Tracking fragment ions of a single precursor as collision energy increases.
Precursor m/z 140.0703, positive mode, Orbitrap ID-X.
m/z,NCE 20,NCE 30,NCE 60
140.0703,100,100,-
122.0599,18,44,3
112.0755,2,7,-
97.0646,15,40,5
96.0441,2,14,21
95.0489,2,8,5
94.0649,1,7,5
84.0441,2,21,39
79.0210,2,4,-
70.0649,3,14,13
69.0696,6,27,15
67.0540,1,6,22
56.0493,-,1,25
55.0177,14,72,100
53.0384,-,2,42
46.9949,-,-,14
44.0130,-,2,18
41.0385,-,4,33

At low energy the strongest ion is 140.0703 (C7H10NO2+), but at high energy 55.0177 (C3H3O+) outgrows it.
1. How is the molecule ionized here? [M+H]+
2. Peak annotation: 122.0599 C7H8NO+, 97.0646 C6H9O+, 96.0441 C5H6NO+, 84.0441 C4H6NO+, 70.0649 C4H8N+, 69.0696 C5H9+, 67.0540 C5H7+, 56.0493 C3H6N+
3. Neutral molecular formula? C7H9NO2
4. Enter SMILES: O=C1CCC2CCC(=O)N12
5. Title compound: Rolziracetam
